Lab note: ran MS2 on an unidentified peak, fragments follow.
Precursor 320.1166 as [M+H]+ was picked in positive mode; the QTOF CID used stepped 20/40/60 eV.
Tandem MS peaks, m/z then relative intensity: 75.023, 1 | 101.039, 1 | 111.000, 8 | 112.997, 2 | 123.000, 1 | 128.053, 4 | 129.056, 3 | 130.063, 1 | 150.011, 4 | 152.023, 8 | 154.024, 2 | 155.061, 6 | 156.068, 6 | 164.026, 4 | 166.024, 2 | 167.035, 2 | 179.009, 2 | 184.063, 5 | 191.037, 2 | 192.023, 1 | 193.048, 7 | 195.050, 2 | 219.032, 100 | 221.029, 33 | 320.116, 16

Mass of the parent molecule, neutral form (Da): 319.1088. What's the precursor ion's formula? C16H19ClN3O2+. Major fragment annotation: 219.032 C11H8ClN2O+; 156.068 C10H8N2+; 155.061 C10H7N2+; 111.000 C6H4Cl+. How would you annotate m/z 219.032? C11H8ClN2O+. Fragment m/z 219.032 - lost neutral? C5H11NO. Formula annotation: C16H18ClN3O2. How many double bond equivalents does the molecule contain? 9. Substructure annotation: amide; benzene ring; pyrazole; aryl chloride. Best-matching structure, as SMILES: Cc1c(C(=O)NCC2CCOC2)cnn1-c1cccc(Cl)c1. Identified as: 1-(3-chlorophenyl)-5-methyl-N-[(oxolan-3-yl)methyl]-1H-pyrazole-4-carboxamide.
